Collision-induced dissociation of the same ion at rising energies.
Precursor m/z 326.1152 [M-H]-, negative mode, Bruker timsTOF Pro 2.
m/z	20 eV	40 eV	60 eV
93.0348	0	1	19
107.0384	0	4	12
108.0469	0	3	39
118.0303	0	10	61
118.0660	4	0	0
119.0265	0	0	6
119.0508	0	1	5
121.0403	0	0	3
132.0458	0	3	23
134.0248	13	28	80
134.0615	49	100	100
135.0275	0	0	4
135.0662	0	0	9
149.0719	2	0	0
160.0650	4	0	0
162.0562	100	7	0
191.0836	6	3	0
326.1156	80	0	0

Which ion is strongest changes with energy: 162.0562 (C9H8NO2-) at the low end, 134.0615 (C8H8NO-) at the high end.
Interpreted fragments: 162.0562 C9H8NO2-, 134.0615 C8H8NO-, 134.0248 C7H4NO2-, 132.0458 C8H6NO-, 118.0303 C7H4NO-, 108.0469 C6H6NO-, 107.0384 C6H5NO-, 93.0348 C6H5O-. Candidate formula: C17H17N3O4. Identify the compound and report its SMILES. c1ccc2c(c1)oc(=O)n2C(C)C(=O)NCc1ccc(OC)nc1.
